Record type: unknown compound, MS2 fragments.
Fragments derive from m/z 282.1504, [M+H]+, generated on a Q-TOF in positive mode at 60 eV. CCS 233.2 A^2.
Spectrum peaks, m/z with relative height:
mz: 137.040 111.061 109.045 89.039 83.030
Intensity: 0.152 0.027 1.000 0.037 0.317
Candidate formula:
C15H20FNO3
Proposed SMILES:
CCC(CC)(CC(=O)O)NC(=O)c1ccc(F)cc1C
